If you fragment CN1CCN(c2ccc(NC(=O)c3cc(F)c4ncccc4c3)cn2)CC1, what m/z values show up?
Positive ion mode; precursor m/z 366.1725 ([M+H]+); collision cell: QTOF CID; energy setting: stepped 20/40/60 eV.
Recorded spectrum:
strong (>30%): 309.1153 [C17H14FN4O+] 366.1731 [C20H21FN5O+]
medium (5-30%): 108.0689 135.0798 137.0715 146.0406 [C9H5FN+] 162.0668 [C8H8N3O+] 174.0365 [C10H5FNO+] 335.1310 [C19H16FN4O+]
weak (<5%): 134.0748 266.0734 [C15H9FN3O+]
CCS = 197.7
